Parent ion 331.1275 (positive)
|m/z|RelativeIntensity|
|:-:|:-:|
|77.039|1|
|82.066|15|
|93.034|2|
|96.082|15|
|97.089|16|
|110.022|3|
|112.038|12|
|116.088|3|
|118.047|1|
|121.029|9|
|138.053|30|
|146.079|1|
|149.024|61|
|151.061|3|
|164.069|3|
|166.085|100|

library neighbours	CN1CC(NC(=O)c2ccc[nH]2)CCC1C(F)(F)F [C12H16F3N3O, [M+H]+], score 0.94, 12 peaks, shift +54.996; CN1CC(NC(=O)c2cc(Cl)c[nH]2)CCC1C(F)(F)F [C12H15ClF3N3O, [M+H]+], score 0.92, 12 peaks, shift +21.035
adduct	[M+H]+
formula	C15H17F3N2O3
fragments	166.085 C7H11F3N+, 149.024 C8H5O3+, 138.053 C5H7F3N+, 97.089 C6H11N+, 82.066 C5H8N+
smiles	N1(C)CC(NC(=O)c2cccc3c2OCO3)CCC1C(F)(F)F
instrument	Bruker timsTOF Pro 2
collision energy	60 eV
